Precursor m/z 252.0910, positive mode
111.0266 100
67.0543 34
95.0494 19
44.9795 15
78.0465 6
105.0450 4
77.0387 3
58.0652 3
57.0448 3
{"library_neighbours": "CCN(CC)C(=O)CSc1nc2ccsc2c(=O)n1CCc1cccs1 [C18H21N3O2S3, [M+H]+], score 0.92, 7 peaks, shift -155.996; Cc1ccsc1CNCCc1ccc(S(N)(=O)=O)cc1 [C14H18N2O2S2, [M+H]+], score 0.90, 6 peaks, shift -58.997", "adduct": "[M+H]+", "neutral_mass": "251.0841", "candidate_formulas": "C9H15ClFN3O2 (+0.2 ppm), C10H13N5OS (-1.4 ppm), C11H19Cl2NO (-2.6 ppm), C5H13F4N5S (+3.8 ppm), C12H14ClN3O (+4.7 ppm); 9 CHNOPSFCl formulas within 5 ppm", "formula": "C10H13N5OS", "smiles": "CC(c1cccs1)N(C)C(=O)Cn1cnnn1", "instrument": "Orbitrap ID-X", "collision_energy": "NCE 60%"}
